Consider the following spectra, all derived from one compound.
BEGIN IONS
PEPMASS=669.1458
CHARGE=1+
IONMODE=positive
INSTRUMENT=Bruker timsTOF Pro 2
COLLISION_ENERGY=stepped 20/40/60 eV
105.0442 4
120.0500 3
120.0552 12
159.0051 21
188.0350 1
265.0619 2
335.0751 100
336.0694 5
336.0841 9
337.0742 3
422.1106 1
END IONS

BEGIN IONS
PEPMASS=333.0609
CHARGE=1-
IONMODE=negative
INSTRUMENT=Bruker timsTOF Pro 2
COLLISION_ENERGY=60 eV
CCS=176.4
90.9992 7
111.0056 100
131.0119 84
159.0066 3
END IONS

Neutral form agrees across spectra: 334.0693 from 669.1458 as [2M+H]+, 334.0682 from 333.0609 as [M-H]-.
Question: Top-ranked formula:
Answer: C15H9F3N4O2
Question: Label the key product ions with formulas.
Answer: from the [M-H]- precursor, 159.0066 C7H2F3O-; 131.0119 C6H2F3-; 111.0056 C6HF2-; 90.9992 C6F-
Question: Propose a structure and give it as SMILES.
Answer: O=C(NCc1nc(-c2ccccn2)no1)c1cc(F)c(F)c(F)c1
Question: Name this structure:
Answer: 3,4,5-trifluoro-N-{[3-(pyridin-2-yl)-1,2,4-oxadiazol-5-yl]methyl}benzamide
